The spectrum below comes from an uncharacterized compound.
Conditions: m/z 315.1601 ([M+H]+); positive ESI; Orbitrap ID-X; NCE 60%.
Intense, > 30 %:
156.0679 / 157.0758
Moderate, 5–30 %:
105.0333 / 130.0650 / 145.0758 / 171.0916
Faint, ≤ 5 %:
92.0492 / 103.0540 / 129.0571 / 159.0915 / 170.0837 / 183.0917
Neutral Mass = 314.1531
Formula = C20H18N4
Smiles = Cc1nc2ccccc2n1C1CN(c2ccnc3ccccc23)C1
